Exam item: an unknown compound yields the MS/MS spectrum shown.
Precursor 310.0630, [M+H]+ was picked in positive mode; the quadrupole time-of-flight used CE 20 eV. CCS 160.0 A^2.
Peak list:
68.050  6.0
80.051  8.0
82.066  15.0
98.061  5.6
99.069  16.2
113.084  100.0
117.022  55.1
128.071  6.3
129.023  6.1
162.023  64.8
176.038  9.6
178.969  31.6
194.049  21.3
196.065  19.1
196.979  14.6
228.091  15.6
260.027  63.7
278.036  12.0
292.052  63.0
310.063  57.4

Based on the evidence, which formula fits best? C10H16ClN3O4S. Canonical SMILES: COC1CC(CO)N(S(=O)(=O)c2c(Cl)cnn2C)C1.
